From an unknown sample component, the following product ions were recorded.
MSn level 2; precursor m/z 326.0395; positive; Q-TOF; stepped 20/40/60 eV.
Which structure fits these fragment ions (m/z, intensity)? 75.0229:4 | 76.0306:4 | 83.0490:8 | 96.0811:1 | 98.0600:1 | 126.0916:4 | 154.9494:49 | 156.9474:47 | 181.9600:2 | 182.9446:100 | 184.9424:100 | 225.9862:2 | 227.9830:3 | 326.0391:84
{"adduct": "[M+H]+", "formula": "C14H16BrNO3", "name": "6-(2-bromobenzoyl)-2,9-dioxa-6-azaspiro[4.5]decane", "smiles": "O=C(c1ccccc1Br)N1CCOCC12CCOC2"}
